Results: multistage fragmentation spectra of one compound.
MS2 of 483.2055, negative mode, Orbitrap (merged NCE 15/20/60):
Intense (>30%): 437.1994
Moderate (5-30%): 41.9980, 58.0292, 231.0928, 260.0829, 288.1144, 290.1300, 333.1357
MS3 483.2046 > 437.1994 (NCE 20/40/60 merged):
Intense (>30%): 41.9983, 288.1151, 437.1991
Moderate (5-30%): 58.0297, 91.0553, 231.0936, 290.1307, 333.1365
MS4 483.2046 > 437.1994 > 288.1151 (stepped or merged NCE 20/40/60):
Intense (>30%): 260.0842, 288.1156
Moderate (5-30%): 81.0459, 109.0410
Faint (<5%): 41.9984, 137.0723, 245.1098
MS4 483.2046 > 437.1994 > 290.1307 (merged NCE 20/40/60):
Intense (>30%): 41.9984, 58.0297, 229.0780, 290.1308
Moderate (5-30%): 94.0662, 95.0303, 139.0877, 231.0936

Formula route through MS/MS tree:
C25H28FN4O5- -(CH2O2)-> C24H26FN4O3- -(C9H11NO)-> C15H15FN3O2-
C25H28FN4O5- -(CH2O2)-> C24H26FN4O3- -(C9H9NO)-> C15H17FN3O2-
- Adduct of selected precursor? [M+HCOO]-
- Formula: C24H27FN4O3
- Please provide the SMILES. O=C(CN1CCC2(CC1)NC(=O)N(Cc1ccc(F)cc1)C2=O)NCCc1ccccc1
